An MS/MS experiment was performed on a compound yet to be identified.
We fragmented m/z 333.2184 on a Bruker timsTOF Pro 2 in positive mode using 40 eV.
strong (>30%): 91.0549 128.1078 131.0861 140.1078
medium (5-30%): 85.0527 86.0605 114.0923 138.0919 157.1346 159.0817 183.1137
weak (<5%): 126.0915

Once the [M+H]+ adduct is accounted for, M = 333.2184 - 1.0073 = 332.2111 Da.
19 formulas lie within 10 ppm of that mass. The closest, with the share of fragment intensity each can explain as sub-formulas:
C12H28N8OS +1.3 ppm, 86%
C19H28N2O3 +3.4 ppm, 100%
C13H29N6O2P +6.5 ppm, 86%
C14H26F2N6O -7.5 ppm, 86%
C12H25FN8O2 +8.0 ppm, 86%
Scoring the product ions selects C19H28N2O3 (mass error +3.4 ppm, RDBE 7).
The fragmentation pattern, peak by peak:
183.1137 C9H15N2O2+, loss of C10H14O
140.1078 C8H14NO+, loss of C11H15NO2
138.0919 C8H12NO+, loss of C11H17NO2
131.0861 C10H11+, loss of C9H18N2O3
128.1078 C7H14NO+, loss of C12H15NO2
91.0549 C7H7+, loss of C12H22N2O3; benzyl/tropylium
85.0527 C4H7NO+, loss of C15H22NO2
For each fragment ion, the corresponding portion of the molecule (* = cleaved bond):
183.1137 *C(=O)NCC1CN(C2CC2)CCO1
140.1078 *CC1CN(C2CC2)CCO1
138.0919 *CC1CN(C2CC2)CCO1
131.0861 *C(*)(C)CCc1ccccc1
Identified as CC(O)(CCc1ccccc1)C(=O)NCC1CN(C2CC2)CCO1 (molecular formula C19H28N2O3).
The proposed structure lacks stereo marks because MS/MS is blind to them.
